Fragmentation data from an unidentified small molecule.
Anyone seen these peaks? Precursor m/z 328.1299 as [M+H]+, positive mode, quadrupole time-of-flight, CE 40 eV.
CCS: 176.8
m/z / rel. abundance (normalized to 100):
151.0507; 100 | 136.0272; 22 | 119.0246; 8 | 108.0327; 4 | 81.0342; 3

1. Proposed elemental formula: C17H17N3O4
2. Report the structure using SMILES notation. COc1ccc(NC(=O)N(Cc2ccco2)Cc2ccco2)cn1
